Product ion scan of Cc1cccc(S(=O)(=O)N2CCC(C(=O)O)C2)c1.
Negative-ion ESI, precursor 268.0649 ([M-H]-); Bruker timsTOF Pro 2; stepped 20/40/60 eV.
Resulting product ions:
{91.0544, 0.03} C7H7-
{106.0652, 0.05}
{155.0173, 0.41} C7H7O2S-
{170.0282, 0.19} C7H8NO2S-
{224.0755, 1.00} C11H14NO2S-
{268.0646, 0.11} C12H14NO4S-
Ion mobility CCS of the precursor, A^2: 218.8
